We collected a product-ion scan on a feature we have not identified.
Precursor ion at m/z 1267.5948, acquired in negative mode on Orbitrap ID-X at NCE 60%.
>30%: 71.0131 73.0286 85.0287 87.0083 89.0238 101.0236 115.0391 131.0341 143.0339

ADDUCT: [M+HCOO]-
FORMULA: C58H94O27
NP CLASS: Terpenoids; Triterpenoids
SMILES: CC1OC(OC2C(OC(=O)C34CCC(C)(C)CC3C3=CCC5C6(C)CC(O)C(OC7OC(CO)C(O)C(O)C7O)C(C)(CO)C6CCC5(C)C3(C)CC4)OC(CO)C(O)C2O)C(O)C(OC2OCC(O)(CO)C2O)C1OC1OCC(O)C(O)C1O
MAIN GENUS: Polygala
